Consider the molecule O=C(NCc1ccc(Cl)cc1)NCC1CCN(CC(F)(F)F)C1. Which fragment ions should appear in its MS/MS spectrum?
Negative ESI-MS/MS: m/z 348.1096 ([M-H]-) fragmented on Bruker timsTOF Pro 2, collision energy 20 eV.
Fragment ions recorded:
92.0509(2) = C6H6N-; 140.0261(6); 162.0071(6); 328.1029(100) = C15H17ClF2N3O-; 348.1105(47) = C15H18ClF3N3O-
Ion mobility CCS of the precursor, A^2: 180.6
